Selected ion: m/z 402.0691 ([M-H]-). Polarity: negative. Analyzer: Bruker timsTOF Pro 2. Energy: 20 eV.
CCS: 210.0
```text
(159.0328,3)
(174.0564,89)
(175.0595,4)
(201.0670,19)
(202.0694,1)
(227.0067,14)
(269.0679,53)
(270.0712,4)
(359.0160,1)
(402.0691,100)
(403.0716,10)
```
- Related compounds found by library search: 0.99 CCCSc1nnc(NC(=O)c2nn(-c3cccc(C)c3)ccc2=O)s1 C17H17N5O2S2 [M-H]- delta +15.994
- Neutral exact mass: 403.0773
- Formula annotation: C17H17N5O3S2
- What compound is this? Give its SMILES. C(C)CSc1nnc(NC(=O)c2nn(-c3ccc(OC)cc3)ccc2=O)s1
- Putative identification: 1-(4-methoxyphenyl)-4-oxo-N-[5-(propylsulfanyl)-1,3,4-thiadiazol-2-yl]-1,4-dihydropyridazine-3-carboxamide
